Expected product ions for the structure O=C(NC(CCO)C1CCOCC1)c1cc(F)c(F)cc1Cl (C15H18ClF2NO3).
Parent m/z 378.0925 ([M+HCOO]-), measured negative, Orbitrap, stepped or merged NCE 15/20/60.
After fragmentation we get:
41.998 = 15
44.998 = 5
110.061 = 6
139.076 = 8
140.071 = 4
146.982 = 2
184.097 = 6
332.086 = 100
